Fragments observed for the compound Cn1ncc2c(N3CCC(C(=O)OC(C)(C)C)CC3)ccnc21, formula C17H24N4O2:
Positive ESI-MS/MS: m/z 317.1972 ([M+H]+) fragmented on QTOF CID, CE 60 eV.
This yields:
++ 5-30%:
132.059, 146.075, 147.078, 148.077, 149.083, 160.088, 173.086, 175.099, 187.099, 188.109, 201.114, 215.130, 243.125
+++ above 30% of base peak:
133.065, 161.083, 261.136
CCS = 180.5
